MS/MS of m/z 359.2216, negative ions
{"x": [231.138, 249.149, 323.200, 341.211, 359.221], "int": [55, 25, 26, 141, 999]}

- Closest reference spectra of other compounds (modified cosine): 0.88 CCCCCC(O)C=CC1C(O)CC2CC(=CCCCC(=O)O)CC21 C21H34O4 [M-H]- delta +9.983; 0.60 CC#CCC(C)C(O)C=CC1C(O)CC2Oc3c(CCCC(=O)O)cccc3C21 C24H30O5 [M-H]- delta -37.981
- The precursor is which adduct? [M-H]-
- Mass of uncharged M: 360.2301
- Predicted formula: C22H32O4
- Major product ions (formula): 341.211 C22H29O3-; 231.138 C15H19O2-
- Class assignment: Eicosanoids
- SMILES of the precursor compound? C12CC(=CCCCC(=O)O)CC1CC(O)C2C=CC(O)C(C)CC#CC
- What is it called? Iloprost
- Instrument: Orbitrap ID-X
- Collision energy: NCE 20%
